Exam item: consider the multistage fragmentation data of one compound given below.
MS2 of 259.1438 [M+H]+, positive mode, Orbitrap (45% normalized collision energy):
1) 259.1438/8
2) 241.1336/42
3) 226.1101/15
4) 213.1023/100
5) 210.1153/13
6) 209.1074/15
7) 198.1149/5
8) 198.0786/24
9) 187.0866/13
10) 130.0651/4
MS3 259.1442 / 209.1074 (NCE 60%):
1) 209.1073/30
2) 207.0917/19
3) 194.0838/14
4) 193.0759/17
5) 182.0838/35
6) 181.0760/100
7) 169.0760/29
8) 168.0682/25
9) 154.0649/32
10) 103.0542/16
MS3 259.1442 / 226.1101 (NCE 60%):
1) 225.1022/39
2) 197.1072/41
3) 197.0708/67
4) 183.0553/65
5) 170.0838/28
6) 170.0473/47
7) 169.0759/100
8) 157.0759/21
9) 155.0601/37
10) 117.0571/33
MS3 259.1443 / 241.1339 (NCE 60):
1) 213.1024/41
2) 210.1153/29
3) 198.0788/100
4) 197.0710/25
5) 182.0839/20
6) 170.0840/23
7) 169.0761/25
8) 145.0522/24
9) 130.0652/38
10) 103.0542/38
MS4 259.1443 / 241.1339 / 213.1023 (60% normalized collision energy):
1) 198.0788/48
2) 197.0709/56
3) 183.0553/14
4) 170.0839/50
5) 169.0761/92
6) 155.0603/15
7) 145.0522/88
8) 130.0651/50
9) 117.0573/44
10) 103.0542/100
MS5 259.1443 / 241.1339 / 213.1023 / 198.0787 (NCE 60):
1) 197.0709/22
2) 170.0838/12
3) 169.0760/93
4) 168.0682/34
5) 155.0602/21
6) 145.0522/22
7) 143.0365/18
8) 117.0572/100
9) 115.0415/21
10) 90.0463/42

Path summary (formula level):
C15H19N2O2+, minus CH6O2 gives C14H13N2+
C15H19N2O2+, minus CH5O gives C14H14N2O+
C15H19N2O2+, minus H2O gives C15H17N2O+, minus C2H4 gives C13H13N2O+, minus CH3 gives C12H10N2O+
Formula	C15H18N2O2
Smiles	COc1cccc2c(N3CCCC(O)C3)nccc12
Name	(3S)-1-(5-methoxyisoquinolin-1-yl)piperidin-3-ol
